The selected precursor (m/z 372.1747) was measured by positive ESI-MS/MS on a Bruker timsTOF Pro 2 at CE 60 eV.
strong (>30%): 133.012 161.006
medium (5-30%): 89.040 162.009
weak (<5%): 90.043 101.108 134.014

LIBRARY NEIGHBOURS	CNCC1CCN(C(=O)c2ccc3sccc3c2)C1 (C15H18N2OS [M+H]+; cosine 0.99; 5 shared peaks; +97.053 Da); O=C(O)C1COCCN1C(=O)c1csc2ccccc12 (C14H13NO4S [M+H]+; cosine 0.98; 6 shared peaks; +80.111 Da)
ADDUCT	[M+H]+
FORMULA	C20H25N3O2S
PRECURSOR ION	C20H26N3O2S+
GROUPS	amide, tertiary amine, benzene ring, piperidine, piperazine, thiophene
SMILES	CN1CCN(C(=O)C2CCN(C(=O)c3csc4ccccc34)CC2)CC1
NAME	1-[1-(1-benzothiophene-3-carbonyl)piperidine-4-carbonyl]-4-methylpiperazine
